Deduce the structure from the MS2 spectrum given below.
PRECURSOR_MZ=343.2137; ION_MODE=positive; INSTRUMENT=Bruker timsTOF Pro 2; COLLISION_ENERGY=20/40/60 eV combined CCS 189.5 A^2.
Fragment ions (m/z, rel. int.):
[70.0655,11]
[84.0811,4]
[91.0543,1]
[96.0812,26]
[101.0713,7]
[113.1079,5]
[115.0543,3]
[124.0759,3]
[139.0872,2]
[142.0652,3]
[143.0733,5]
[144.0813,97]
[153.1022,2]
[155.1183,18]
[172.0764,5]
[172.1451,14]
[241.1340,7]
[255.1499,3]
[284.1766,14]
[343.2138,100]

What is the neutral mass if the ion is [M+H]+? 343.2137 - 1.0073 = 342.2064 Da.
Tolerance 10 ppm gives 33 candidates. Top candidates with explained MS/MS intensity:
C10H28FN8O2P +2.2 ppm, 92%
C19H26N4O2 +2.5 ppm, 100%
C12H23FN10O +7.0 ppm, 97%
Given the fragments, C19H26N4O2 is the most plausible formula (+2.5 ppm; RDBE 9).
Identify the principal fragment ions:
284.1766 C17H22N3O+, loss of C2H5NO
241.1340 C15H17N2O+, loss of C4H10N2O
172.1451 C8H18N3O+, loss of C11H9NO
155.1183 C8H15N2O+, loss of C11H12N2O
144.0813 C10H10N+, loss of C9H17N3O2
113.1079 C6H13N2+, loss of C13H14N2O2
101.0713 C4H9N2O+, loss of C15H18N2O
96.0812 C6H10N+, loss of C13H17N3O2
70.0655 C4H8N+, loss of C15H19N3O2
Putative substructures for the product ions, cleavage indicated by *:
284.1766 *CN1CCC(NC(=O)Cc2c[nH]c3cc(C)ccc23)CC1
172.1451 *NC1CCN(CC(=O)NC)CC1
155.1183 *C1CCN(CC(=O)NC)CC1
144.0813 *Cc1c[nH]c2cc(C)ccc12
The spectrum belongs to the C19H26N4O2 compound CNC(=O)CN1CCC(NC(=O)Cc2c[nH]c3cc(C)ccc23)CC1.
